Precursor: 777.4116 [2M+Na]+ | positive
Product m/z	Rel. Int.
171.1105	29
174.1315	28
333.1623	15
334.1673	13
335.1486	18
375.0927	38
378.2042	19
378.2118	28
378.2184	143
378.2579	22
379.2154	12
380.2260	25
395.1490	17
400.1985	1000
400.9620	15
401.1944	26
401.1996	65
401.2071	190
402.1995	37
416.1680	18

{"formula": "C23H27N3O2", "smiles": "CCNC(=O)c1cccc(CNC(=O)c2cn(CC(C)C)c3ccccc23)c1", "instrument": "Bruker timsTOF Pro 2", "collision_energy": "40 eV", "ccs": "274.4"}
